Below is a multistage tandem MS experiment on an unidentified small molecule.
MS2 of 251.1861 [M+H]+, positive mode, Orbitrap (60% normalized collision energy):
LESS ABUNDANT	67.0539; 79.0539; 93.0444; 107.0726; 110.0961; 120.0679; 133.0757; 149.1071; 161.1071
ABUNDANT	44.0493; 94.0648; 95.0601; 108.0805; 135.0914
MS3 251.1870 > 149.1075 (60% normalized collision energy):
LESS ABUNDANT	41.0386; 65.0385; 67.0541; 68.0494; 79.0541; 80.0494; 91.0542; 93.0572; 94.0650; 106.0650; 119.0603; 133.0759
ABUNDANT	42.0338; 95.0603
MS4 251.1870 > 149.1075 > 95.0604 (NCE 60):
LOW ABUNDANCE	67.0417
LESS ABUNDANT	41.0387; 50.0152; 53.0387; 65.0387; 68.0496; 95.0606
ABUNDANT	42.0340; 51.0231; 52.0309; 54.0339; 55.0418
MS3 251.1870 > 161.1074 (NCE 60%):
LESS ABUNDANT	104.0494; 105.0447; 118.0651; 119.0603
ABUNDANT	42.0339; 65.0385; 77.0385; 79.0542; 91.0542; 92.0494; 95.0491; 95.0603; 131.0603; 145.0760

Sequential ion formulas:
C13H23N4O+ -(C4H10N2O)-> C9H13N2+ -(C4H6)-> C5H7N2+
C13H23N4O+ -(C3H10N2O)-> C10H13N2+
{"formula": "C13H22N4O", "smiles": "N(CC1CCCN(C)C1c1cnn(C)c1)C(C)=O"}
